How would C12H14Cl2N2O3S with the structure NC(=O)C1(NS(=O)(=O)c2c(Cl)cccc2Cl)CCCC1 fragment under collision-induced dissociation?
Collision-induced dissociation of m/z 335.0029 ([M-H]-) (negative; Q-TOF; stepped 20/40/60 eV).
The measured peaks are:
> 30 %: 171.024 [C6H7N2O2S-]	189.035 [C6H9N2O3S-]	271.041	299.026 [C12H12ClN2O3S-]	335.004 [C12H13Cl2N2O3S-]
5–30 %: 63.964 [O2S-]	77.966 [NO2S-]	78.973 [HNO2S-]	161.039 [C5H9N2O2S-]
≤ 5 %: 107.062 [C6H7N2-]	144.961 [C6H3Cl2-]	162.023 [C5H8NO3S-]	217.049	217.055
